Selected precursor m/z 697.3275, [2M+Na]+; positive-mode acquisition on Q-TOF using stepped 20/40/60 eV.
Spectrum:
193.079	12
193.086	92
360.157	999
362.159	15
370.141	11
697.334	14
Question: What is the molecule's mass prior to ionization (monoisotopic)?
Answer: 337.1689
Question: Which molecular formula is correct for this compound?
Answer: C18H24FNO4
Question: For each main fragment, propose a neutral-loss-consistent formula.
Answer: 193.086 C11H13O3+
Question: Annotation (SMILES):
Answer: CC(C)CC(C)(CC(=O)O)C(=O)N1CCOc2cc(F)ccc2C1
